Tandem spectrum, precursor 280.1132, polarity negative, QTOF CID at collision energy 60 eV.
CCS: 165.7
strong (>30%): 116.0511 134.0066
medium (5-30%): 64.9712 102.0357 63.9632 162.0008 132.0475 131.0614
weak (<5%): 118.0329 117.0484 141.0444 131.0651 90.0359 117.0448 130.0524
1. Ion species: [M-H]-
2. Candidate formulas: C21H15N (+0.1 ppm), C13H19N3O2S (+2.4 ppm), C8H14F3N7O (-2.5 ppm), C10H23N3O2S2 (-9.6 ppm); 20 CHNOPSFCl formulas within 10 ppm
3. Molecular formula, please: C13H19N3O2S
4. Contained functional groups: primary amine; nitrile; sulfonamide; benzene ring
5. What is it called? N-(2-aminopentyl)-5-cyano-2-methylbenzene-1-sulfonamide
6. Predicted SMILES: N(CC(N)CCC)S(=O)(=O)c1cc(C#N)ccc1C
